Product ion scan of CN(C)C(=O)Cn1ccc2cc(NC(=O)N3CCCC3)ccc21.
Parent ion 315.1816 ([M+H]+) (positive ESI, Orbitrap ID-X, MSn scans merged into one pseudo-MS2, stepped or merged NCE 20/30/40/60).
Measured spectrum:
[
55.0541 <17>
56.0131 <13>
63.0228 <16>
72.0806 <100>
84.0807 <19>
89.0385 <32>
98.0599 <7>
116.0494 <29>
128.0494 <9>
134.0600 <13>
143.0603 <6>
145.0760 <7>
171.0553 <94>
173.0710 <9>
215.0504 <47>
242.1290 <28>
315.1818 <13>
]
